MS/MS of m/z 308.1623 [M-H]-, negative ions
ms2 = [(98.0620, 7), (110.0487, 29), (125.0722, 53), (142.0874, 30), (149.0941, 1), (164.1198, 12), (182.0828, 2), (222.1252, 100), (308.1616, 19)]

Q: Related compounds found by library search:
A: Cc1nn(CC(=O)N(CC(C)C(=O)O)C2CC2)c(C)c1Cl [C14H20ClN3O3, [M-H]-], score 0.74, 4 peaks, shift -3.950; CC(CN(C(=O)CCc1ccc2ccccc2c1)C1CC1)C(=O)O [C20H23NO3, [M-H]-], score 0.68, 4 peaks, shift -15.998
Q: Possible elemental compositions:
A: C15H23N3O4 (+2.3 ppm), C13H28FN3S2 (-4.2 ppm), C9H24N7O3P (+5.7 ppm), C15H23F4NO (-6.5 ppm); 20 CHNOPSFCl formulas within 10 ppm
Q: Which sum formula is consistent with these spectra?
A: C15H23N3O4
Q: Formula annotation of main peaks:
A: 222.1252 C11H16N3O2-; 164.1198 C9H14N3-; 142.0874 C7H12NO2-; 125.0722 C6H9N2O-; 110.0487 C5H6N2O-
Q: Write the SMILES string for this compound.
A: Cc1nn(C)c(C)c1OCC(=O)N(CC(C)C(=O)O)C1CC1
Q: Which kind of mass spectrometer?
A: Bruker timsTOF Pro 2
Q: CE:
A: stepped 20/40/60 eV
Q: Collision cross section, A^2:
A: 173.5
